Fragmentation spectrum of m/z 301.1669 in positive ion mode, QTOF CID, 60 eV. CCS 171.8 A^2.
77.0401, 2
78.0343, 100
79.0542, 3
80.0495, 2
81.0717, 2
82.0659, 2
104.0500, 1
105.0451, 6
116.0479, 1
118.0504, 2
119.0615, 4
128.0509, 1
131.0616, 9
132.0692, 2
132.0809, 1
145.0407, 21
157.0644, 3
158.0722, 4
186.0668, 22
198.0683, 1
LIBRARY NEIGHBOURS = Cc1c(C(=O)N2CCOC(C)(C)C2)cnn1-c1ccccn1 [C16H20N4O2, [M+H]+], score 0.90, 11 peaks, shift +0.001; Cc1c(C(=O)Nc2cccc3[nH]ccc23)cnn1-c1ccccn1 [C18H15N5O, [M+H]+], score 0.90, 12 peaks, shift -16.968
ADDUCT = [M+H]+
FORMULA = C16H20N4O2
FRAGMENTS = 186.0668 C10H8N3O+; 158.0722 C9H8N3+; 145.0407 C8H5N2O+; 78.0343 C5H4N+
SMILES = Cc1c(C(=O)N2CC(C)C(CO)C2)cnn1-c1ccccn1
